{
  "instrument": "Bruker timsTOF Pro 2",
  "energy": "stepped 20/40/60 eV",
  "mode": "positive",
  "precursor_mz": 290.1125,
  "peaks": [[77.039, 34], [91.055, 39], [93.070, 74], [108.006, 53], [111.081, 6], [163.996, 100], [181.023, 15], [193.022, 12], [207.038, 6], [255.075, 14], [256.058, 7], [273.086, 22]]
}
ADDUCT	[M+H]+
NEUTRAL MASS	289.1038
CANDIDATE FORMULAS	C9H15F4N3O3 (+0.9 ppm), C12H14F3N3O2 (+4.9 ppm), C9H18F3N3O2S (-6.8 ppm); 32 CHNOPSFCl formulas within 10 ppm
FORMULA	C12H14F3N3O2
FRAGMENTS	273.086 C12H12F3N2O2+; 255.075 C12H10F3N2O+; 193.022 C6H4F3N2O2+; 181.023 C5H4F3N2O2+; 163.996 C5HF3NO2+; 108.006 C3HF3N+; 93.070 C7H9+; 91.055 C7H7+
SMILES	C1(NC(=O)c2coc(C(F)(F)F)n2)CC(N)C12CCC2
NAME	N-{3-aminospiro[3.3]heptan-1-yl}-2-(trifluoromethyl)-1,3-oxazole-4-carboxamide
